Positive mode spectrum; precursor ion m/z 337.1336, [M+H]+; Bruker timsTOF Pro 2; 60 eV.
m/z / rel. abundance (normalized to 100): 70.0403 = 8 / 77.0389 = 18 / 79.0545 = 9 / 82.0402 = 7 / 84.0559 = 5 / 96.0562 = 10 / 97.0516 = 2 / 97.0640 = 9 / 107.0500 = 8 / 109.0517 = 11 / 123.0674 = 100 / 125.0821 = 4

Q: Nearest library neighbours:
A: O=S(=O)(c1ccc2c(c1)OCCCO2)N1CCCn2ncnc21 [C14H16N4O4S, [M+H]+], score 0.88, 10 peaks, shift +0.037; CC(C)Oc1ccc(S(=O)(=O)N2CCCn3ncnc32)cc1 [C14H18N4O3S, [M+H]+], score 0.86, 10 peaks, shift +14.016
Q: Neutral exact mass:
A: 336.1256
Q: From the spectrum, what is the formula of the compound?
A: C15H20N4O3S
Q: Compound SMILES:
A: C1CCN(S(=O)(=O)c2ccc(OC(C)C)c(C)c2)c2ncnn21
